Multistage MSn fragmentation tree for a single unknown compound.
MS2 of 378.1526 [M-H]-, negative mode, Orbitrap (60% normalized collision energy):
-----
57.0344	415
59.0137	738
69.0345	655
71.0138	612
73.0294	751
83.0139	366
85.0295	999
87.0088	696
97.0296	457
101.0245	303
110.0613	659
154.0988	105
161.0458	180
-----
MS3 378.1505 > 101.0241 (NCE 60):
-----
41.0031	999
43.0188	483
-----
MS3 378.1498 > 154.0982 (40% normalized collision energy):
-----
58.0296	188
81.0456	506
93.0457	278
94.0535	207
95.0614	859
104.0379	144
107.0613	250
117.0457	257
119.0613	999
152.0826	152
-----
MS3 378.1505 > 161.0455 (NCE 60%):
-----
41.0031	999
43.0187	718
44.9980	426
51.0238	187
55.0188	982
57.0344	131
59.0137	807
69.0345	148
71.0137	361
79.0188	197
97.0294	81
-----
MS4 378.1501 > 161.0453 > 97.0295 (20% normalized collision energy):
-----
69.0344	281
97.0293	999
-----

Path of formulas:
C14H24N3O9- -(C10H19N3O6)-> C4H5O3-
C14H24N3O9- -(C7H12O8)-> C7H12N3O-
C14H24N3O9- -(C8H15N3O4)-> C6H9O5- -(CH4O3)-> C5H5O2-
Question: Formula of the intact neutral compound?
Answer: C14H25N3O9
Question: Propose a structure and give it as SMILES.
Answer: OC1C(O)C(O)C(O)C(OC2OC(C)C(N=C(N)C(=O)O)CC2N)C1O
Question: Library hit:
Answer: Kasuminl
Question: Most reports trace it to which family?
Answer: Streptomycetaceae
